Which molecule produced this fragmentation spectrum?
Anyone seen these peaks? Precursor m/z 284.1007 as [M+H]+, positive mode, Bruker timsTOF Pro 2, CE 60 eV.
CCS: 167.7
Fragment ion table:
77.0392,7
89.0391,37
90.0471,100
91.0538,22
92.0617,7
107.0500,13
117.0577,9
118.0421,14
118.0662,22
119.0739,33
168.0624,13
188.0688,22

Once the [M+H]+ adduct is accounted for, M = 284.1007 - 1.0073 = 283.0934 Da.
28 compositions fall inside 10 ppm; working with C13H12F3N3O (+0.6 ppm; RDBE 8).
Can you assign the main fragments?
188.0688 C9H9F3N+, loss of C4H4N2O
168.0624 C9H8F2N+, loss of C4H5FN2O
117.0577 C8H7N+, loss of C5H6F3N2O
107.0500 C7H7O+, loss of C6H6F3N3
89.0391 C7H5+, loss of C6H8F3N3O
Possible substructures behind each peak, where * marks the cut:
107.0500 *C(=O)c1ccc(*)cc1
89.0391 *Cc1ccc(*)cc1
Answer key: 4-[(1H-pyrazol-1-yl)methyl]-N-(2,2,2-trifluoroethyl)benzamide (C13H12F3N3O); SMILES O=C(NCC(F)(F)F)c1ccc(Cn2cccn2)cc1
